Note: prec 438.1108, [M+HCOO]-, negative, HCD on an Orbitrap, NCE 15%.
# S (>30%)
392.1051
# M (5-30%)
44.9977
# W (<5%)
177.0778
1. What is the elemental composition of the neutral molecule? C18H21Cl2N5O
2. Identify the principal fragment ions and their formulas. 392.1051 C18H20Cl2N5O-
3. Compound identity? 2-(3,4-dichlorophenyl)-N-{2-methyl-5H,6H,7H,8H-[1,2,4]triazolo[1,5-a]pyridin-6-yl}pyrrolidine-1-carboxamide
4. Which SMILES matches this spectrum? Cc1nc2n(n1)CC(NC(=O)N1CCCC1c1ccc(Cl)c(Cl)c1)CC2
